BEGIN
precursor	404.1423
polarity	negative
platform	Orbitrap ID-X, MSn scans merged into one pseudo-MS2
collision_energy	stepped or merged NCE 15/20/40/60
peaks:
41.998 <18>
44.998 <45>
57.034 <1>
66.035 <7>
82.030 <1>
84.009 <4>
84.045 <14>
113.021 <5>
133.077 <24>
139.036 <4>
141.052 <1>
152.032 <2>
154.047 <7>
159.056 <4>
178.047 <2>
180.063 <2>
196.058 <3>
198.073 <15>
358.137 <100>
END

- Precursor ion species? [M+HCOO]-
- Monoisotopic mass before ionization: 359.1445
- Which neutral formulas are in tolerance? C19H19F2N3O2 (-1.2 ppm), C14H25N5O2S2 (-2.4 ppm), C14H31ClNO3PS (-2.7 ppm), C12H25NO11 (+3.7 ppm), C13H24ClF2N3O4 (+4.9 ppm); 38 CHNOPSFCl formulas within 5 ppm
- Deduce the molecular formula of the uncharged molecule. C19H19F2N3O2
- Assigned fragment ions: 358.137 C19H18F2N3O2-, 133.077 C8H9N2-, 41.998 CNO-
- Propose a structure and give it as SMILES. O=C(Nc1ccc2c(n1)CCC2)N1CC(O)CC1c1ccc(F)c(F)c1
